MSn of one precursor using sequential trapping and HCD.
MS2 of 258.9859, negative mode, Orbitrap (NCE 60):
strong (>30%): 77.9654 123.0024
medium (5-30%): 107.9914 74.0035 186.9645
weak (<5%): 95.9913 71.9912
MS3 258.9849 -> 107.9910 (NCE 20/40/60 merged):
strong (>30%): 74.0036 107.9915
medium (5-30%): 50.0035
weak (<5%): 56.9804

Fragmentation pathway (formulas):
C8H7N2O4S2- -(C3H5NO4S)-> C5H2NS-
1. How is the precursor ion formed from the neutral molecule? [M-H]-
2. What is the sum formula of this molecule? C8H8N2O4S2
3. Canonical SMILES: c1(C#N)sccc1S(=O)(=O)NCCC(=O)O
